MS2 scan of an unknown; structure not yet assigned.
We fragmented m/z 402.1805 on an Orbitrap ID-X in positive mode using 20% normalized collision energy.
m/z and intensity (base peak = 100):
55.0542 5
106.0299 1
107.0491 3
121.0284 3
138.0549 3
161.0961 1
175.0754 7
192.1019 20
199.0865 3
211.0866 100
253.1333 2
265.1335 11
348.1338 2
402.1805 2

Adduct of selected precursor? [M+H]+
Neutral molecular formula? C24H23N3O3
Q: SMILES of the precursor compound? O=C(Nc1ccc(CNC(=O)c2ccccc2OCC2CC2)cc1)c1ccncc1
